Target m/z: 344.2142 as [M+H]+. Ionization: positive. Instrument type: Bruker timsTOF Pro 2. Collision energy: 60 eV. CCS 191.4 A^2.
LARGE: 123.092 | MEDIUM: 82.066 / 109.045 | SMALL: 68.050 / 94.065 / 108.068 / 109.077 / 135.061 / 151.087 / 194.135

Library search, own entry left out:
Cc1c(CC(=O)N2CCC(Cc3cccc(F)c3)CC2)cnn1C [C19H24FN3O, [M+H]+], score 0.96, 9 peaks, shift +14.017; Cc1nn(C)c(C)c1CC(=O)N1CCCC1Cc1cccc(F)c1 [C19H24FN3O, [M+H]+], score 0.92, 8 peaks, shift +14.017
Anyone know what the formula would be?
C20H26FN3O
How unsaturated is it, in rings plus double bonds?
9
Suggested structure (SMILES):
Cc1nn(C)c(C)c1CC(=O)N1CCC(Cc2ccc(F)cc2)CC1
Substance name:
1-{4-[(4-fluorophenyl)methyl]piperidin-1-yl}-2-(1,3,5-trimethyl-1H-pyrazol-4-yl)ethan-1-one
